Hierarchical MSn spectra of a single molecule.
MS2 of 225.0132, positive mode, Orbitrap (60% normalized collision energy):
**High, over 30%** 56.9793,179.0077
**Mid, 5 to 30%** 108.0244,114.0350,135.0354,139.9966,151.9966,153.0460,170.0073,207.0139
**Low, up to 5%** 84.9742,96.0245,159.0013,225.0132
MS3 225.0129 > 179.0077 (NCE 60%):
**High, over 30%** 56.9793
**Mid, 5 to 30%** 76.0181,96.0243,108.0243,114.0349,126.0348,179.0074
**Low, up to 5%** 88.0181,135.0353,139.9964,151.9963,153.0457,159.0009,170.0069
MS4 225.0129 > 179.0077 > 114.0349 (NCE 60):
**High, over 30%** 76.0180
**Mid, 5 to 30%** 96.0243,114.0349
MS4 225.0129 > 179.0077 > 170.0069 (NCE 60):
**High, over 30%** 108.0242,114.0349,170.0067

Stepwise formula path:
C9H6FN2O2S+ -(CH2O2)-> C8H4FN2S+
1. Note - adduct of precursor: [M+H]+
2. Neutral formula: C9H5FN2O2S
3. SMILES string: O=C(O)c1csc(-c2ncccc2F)n1
